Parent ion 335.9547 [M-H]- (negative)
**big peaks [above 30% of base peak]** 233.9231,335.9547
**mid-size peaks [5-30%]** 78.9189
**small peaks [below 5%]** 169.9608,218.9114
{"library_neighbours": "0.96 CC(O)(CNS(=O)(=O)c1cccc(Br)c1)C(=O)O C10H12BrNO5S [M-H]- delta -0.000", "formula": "C10H12BrNO5S", "precursor_ion": "C10H11BrNO5S-", "fragments": "233.9231 C6H5BrNO2S-; 78.9189 Br-", "diagnostic_ions": "78.9189 = bromide", "smiles": "CC(O)(CNS(=O)(=O)c1ccc(Br)cc1)C(=O)O", "instrument": "Bruker timsTOF Pro 2", "collision_energy": "20/40/60 eV combined", "ccs": "161.6"}
